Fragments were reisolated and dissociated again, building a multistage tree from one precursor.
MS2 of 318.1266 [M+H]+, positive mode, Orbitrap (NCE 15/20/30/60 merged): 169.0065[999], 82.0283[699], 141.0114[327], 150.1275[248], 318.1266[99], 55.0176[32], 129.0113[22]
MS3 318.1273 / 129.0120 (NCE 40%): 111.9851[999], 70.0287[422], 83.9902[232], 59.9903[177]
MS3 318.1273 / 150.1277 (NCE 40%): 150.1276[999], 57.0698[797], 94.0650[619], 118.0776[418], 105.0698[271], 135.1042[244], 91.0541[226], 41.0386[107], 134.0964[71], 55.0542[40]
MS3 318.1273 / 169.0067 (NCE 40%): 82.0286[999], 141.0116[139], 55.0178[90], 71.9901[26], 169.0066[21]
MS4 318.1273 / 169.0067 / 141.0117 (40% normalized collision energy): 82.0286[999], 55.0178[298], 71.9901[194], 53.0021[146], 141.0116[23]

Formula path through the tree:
C16H20N3O2S+, minus C12H15NO gives C4H5N2OS+
C16H20N3O2S+, minus C6H4N2O2S gives C10H16N+
C16H20N3O2S+, minus C10H15N gives C6H5N2O2S+, minus CO gives C5H5N2OS+
Formula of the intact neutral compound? C16H19N3O2S
Candidate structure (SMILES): CC(C)(C)c1ccc(NC(=O)CSc2nccc(=O)[nH]2)cc1
Which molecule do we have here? N-(4-tert-butylphenyl)-2-[(6-oxo-1,6-dihydro-2-pyrimidinyl)sulfanyl]acetamide
